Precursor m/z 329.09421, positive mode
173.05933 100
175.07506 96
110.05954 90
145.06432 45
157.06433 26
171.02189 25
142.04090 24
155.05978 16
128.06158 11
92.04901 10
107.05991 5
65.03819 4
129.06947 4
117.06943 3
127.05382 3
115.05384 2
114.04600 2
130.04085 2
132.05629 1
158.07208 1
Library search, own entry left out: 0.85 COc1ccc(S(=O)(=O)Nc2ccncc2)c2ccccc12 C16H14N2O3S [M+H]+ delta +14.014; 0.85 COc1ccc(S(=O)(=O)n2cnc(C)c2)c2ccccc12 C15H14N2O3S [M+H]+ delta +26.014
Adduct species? [M+H]+
Determine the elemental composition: C17H16N2O3S
2D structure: COc1ccc(S(=O)(=O)NCc2ccccn2)c2ccccc12
Instrument: Orbitrap ID-X
CE: NCE 60%
